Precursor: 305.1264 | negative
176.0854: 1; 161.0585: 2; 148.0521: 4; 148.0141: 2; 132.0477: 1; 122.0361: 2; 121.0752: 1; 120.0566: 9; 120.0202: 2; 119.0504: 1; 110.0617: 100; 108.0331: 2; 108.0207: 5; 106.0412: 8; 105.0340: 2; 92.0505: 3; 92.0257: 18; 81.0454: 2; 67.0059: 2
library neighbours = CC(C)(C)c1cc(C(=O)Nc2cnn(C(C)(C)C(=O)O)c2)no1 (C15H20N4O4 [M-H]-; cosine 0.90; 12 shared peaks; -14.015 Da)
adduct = [M-H]-
candidate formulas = C11H19FN4O5 (-0.9 ppm), C17H17F3N2 (-2.3 ppm), C14H18N4O4 (+2.8 ppm), C12H20F2N4OS (+3.6 ppm), C16H22ClF3 (-8.3 ppm); 29 CHNOPSFCl formulas within 10 ppm
formula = C14H18N4O4
fragments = 120.0566 C6H6N3-, 110.0617 C6H8NO-, 92.0257 C4H2N3-
name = 2-methyl-2-{4-[5-(propan-2-yl)-1,2-oxazole-3-amido]-1H-pyrazol-1-yl}propanoic acid
smiles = CC(C)c1cc(C(=O)Nc2cnn(C(C)(C)C(=O)O)c2)no1
instrument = Bruker timsTOF Pro 2
collision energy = 60 eV
